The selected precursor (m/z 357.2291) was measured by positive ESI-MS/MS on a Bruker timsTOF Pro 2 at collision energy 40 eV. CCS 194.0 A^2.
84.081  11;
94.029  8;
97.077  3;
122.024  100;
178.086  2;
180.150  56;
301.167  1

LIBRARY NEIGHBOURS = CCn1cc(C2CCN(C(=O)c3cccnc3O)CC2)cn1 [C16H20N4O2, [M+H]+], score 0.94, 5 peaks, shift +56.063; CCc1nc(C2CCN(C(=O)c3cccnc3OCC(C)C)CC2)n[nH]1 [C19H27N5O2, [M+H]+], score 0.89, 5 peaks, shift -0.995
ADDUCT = [M+H]+
NEUTRAL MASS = 356.2212
FORMULA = C20H28N4O2
FRAGMENTS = 180.150 C10H18N3+, 122.024 C6H4NO2+, 84.081 C5H10N+
RDBE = 9
GROUPS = amide; pyridine; piperidine; pyrazole
SMILES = CCn1cc(C2CCN(C(=O)c3cccnc3OCC(C)C)CC2)cn1
NAME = 3-[4-(1-ethyl-1H-pyrazol-4-yl)piperidine-1-carbonyl]-2-(2-methylpropoxy)pyridine
